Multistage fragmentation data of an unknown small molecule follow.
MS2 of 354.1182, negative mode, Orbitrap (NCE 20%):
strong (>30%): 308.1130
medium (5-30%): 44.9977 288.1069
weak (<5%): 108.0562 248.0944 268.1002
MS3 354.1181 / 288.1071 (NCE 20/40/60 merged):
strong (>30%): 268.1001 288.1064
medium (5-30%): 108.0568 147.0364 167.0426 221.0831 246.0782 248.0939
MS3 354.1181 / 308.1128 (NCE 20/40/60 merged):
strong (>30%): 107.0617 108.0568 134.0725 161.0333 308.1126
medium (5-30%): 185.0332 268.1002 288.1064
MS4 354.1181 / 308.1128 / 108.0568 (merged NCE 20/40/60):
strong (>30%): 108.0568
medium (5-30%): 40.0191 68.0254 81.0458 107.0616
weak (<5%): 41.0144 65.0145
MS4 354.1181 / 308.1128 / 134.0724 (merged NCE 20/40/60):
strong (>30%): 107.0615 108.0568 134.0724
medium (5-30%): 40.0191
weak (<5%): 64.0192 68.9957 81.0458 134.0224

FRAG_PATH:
C15H15F3N5O2-, minus CH3FO2 gives C14H12F2N5-
C15H15F3N5O2-, minus CH2O2 gives C14H13F3N5-, minus C9H7F3N2 gives C5H6N3-
C15H15F3N5O2-, minus CH2O2 gives C14H13F3N5-, minus C7H5F3N2 gives C7H8N3-
adduct: [M+HCOO]-
formula: C14H14F3N5
smiles: Cc1cc(NC2CN(c3cc(C(F)(F)F)ccn3)C2)ncn1
